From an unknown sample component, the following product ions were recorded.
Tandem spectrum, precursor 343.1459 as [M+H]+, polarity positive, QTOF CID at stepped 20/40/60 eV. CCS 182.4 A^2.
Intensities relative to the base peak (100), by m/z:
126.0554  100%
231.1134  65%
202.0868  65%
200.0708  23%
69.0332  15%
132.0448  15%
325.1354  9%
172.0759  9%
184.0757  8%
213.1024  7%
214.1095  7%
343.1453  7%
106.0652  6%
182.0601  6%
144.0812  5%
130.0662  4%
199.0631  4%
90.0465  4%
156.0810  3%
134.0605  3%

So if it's [M+H]+, the molecule itself is 343.1459 - 1.0073 = 342.1386 Da.
Of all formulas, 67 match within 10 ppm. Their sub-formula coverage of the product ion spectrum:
C19H19FN2O3 +1.9 ppm, 100%
C19H22N2O2S -4.6 ppm, 100%
C22H18N2O2 +5.2 ppm, 100%
Fragment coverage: C19H19FN2O3 equals C22H18N2O2. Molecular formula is C19H19FN2O3 (+1.9 ppm, RDBE 11).
Subformula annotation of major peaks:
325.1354 C19H18FN2O2+, loss of water (H2O)
202.0868 C12H12NO2+, loss of C7H8FNO
200.0708 C12H10NO2+, loss of C7H10FNO
172.0759 C11H10NO+, loss of C8H10FNO2
132.0448 C8H6NO+, loss of C11H14FNO2
126.0554 C6H8NO2+, loss of C13H12FNO
69.0332 C4H5O+, loss of C15H15FN2O2
Compound: N1-{3-[(3-fluorophenoxy)methyl]phenyl}-N'1-methylcyclopropane-1,1-dicarboxamide. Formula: C19H19FN2O3. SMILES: CNC(=O)C1(C(=O)Nc2cccc(COc3cccc(F)c3)c2)CC1.
